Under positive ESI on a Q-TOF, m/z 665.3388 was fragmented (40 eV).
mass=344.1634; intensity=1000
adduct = [2M+Na]+
formula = C18H24FNO3
precursor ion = C36H48F2N2NaO6+
